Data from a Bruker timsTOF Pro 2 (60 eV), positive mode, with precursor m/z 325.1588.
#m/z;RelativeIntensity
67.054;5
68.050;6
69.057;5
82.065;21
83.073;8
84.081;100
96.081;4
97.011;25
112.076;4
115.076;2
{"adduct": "[M+H]+", "formula": "C16H24N2O3S", "fragments": "97.011 C5H5S+; 84.081 C5H10N+; 82.065 C5H8N+", "smiles": "COC(=O)C1(C)CCN(C(=O)NCC(C)Cc2cccs2)C1"}
